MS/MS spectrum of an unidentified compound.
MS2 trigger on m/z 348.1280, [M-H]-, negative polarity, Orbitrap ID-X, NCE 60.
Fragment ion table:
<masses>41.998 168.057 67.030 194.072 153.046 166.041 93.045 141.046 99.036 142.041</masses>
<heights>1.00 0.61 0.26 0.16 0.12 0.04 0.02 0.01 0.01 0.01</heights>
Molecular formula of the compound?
C16H17F2N5O2
Title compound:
5-fluoro-2-[4-(5-fluoro-4-methylpyridine-2-carbonyl)piperazin-1-yl]-6-methyl-3,4-dihydropyrimidin-4-one
Best-matching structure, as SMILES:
Cc1cc(C(=O)N2CCN(c3nc(C)c(F)c(=O)[nH]3)CC2)ncc1F
